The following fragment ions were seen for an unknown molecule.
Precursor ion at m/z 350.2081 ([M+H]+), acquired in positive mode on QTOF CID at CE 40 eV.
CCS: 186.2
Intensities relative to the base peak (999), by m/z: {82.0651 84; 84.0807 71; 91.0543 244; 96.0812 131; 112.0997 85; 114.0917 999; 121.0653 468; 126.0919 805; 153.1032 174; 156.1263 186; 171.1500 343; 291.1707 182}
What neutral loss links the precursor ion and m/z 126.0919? C11H16N2O3
Formula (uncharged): C18H27N3O4
Sum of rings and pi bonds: 7
Structure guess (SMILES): CNC(=O)C1(COC)CCCN1CC(=O)NCc1ccccc1OC
